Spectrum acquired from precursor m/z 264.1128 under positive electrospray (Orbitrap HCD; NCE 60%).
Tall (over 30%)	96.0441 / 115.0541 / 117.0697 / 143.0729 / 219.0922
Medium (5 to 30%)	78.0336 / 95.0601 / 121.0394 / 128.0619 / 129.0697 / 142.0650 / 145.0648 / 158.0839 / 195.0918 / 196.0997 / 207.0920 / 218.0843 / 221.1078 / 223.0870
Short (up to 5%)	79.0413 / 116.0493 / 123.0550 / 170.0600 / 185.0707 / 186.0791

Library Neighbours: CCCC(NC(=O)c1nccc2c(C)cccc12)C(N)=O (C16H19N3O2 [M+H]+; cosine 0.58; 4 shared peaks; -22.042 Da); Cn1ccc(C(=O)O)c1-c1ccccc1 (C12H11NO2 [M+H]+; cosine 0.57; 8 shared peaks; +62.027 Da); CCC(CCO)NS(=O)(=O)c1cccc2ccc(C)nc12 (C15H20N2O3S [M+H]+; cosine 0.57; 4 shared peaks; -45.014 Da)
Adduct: [M+H]+
Candidate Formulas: C8H17N5O3S (+1.2 ppm), C16H13N3O (-1.3 ppm), C8H15ClFN7 (-2.4 ppm), C10H18ClF4N (-3.3 ppm), C9H10FN9 (+4.6 ppm); 7 CHNOPSFCl formulas within 5 ppm
Formula: C16H13N3O
Fragments: 186.0791 C11H10N2O+; 158.0839 C10H10N2+; 78.0336 C5H4N+
Name: DMT1 blocker 2
Smiles: c12ccccc1-c1c([nH]n(-c3ccccn3)c1=O)CC2
